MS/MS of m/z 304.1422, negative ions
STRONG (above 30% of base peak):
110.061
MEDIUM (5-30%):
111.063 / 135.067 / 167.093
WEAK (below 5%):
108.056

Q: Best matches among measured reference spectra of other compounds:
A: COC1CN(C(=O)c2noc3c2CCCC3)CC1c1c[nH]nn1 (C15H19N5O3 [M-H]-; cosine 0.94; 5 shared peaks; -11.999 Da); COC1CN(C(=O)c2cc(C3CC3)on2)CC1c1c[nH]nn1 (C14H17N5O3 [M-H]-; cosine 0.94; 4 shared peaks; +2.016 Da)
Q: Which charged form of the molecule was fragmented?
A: [M-H]-
Q: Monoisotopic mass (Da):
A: 305.1488
Q: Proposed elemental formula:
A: C14H19N5O3
Q: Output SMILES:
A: COC1CN(C(=O)c2cc(C(C)C)on2)CC1c1c[nH]nn1
Q: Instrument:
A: Bruker timsTOF Pro 2
Q: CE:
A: 40 eV
Q: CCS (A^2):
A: 172.7
